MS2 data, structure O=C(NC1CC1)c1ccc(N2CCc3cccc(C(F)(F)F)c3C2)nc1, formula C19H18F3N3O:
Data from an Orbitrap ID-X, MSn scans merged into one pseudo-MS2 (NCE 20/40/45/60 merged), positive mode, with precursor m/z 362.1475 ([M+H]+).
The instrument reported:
strong (>30%): 133.040 190.098 362.147
medium (5-30%): 78.034 106.052 133.045 322.136 342.141
